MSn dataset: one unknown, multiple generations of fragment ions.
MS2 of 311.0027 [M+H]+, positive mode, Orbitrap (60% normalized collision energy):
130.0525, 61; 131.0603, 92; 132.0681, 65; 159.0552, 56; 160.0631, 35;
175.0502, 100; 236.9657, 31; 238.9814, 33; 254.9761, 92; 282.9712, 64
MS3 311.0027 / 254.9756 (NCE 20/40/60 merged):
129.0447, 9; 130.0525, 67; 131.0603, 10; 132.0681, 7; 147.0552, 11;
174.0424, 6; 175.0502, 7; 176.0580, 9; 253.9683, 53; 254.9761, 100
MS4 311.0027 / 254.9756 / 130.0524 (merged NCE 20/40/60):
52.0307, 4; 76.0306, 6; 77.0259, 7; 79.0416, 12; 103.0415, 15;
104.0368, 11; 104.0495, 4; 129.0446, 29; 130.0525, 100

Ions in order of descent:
C12H12BrN2O3+, minus C3H4O gives C9H8BrN2O2+, minus CH2BrO2 gives C8H6N2+
FORMULA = C12H11BrN2O3
SMILES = CCOC(=O)c1cnc2ccc(OC)nc2c1Br
